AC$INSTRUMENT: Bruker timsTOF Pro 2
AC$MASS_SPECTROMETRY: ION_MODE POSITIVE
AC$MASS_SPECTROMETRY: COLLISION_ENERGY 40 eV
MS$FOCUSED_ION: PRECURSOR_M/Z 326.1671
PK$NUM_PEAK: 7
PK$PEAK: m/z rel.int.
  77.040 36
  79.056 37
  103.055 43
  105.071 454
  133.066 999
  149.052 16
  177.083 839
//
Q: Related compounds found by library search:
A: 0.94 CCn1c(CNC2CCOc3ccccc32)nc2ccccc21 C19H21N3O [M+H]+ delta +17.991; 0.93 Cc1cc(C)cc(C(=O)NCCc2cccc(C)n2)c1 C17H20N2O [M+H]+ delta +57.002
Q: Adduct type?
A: [M+H]+
Q: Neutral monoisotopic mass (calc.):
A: 325.1590
Q: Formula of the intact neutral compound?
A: C19H20FN3O
Q: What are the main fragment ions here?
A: 177.083 C10H10FN2+; 133.066 C9H9O+
Q: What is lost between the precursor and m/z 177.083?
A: C9H11NO
Q: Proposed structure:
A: Cc1ccc(C(=O)NCCc2nc3c(F)cccc3n2C)c(C)c1
Q: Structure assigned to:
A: N-[2-(4-fluoro-1-methyl-1H-1,3-benzodiazol-2-yl)ethyl]-2,4-dimethylbenzamide
